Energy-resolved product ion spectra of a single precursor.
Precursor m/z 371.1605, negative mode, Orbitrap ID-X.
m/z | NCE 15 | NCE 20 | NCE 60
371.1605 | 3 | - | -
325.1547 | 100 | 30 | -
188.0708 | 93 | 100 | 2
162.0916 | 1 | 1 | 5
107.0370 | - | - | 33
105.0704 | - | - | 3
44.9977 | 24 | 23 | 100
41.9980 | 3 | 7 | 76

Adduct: [M+HCOO]-
Formula: C19H22N2O3
Smiles: CCOc1ccc(NC(=O)NCC2(O)Cc3ccccc3C2)cc1
